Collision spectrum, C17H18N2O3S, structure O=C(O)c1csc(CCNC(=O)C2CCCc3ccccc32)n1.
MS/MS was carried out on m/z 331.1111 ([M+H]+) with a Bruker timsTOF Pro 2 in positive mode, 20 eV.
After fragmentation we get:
131.086	85
138.001	25
144.012	6
155.028	3
156.012	100
173.038	84
176.107	44
183.022	3
285.108	2
313.100	17
331.111	54
CCS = 178.2
